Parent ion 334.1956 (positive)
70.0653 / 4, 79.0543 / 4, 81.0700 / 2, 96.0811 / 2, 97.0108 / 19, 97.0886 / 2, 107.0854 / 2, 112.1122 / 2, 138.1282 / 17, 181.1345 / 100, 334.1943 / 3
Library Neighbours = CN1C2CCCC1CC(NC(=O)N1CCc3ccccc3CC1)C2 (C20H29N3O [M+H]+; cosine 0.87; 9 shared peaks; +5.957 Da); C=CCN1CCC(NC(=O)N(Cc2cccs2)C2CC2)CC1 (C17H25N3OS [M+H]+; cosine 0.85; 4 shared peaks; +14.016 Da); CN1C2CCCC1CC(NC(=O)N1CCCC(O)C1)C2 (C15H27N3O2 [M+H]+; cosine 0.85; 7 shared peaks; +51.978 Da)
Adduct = [M+H]+
Neutral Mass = 333.1875
Formula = C18H27N3OS
Name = 3-cyclopropyl-1-{9-methyl-9-azabicyclo[3.3.1]nonan-3-yl}-3-[(thiophen-2-yl)methyl]urea
Smiles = CN1C2CCCC1CC(NC(=O)N(Cc1cccs1)C1CC1)C2
Instrument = Bruker timsTOF Pro 2
Collision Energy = 40 eV
Ccs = 186.7
